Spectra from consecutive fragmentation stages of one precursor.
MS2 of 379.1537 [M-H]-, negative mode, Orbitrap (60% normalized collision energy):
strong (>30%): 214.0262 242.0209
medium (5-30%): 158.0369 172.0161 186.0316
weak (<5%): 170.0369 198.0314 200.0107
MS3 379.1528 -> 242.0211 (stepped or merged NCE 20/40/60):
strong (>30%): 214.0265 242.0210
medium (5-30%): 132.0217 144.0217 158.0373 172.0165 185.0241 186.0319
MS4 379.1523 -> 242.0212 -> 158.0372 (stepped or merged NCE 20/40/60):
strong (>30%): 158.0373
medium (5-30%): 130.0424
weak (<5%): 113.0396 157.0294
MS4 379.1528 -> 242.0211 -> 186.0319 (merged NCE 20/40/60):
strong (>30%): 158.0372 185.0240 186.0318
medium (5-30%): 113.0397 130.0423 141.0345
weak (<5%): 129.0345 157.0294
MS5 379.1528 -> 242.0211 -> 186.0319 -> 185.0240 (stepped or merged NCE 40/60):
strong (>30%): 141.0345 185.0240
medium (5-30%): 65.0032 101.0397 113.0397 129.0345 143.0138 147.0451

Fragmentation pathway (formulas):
C23H23O5- -(C10H17)-> C13H6O5- -(C2O2)-> C11H6O3- -(H)-> C11H5O3-
FORMULA: C23H24O5
CLASS: Organoheterocyclic compounds > Benzopyrans > 1-benzopyrans
NAME: 7-[(2E)-3,7-dimethylocta-2,6-dienoxy]-1,3-dihydroxyxanthen-9-one
SMILES: C(COc1ccc2oc3cc(O)cc(O)c3c(=O)c2c1)=C(C)CCC=C(C)C
MAIN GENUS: Cratoxylum
